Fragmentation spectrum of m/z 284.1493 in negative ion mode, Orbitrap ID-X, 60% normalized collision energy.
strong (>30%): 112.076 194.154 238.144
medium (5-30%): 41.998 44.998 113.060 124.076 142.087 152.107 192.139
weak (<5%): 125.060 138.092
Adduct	[M+HCOO]-
Formula	C13H21NO3
Smiles	O=C(NC1CCC(C(=O)O)CC1)C1CCCC1
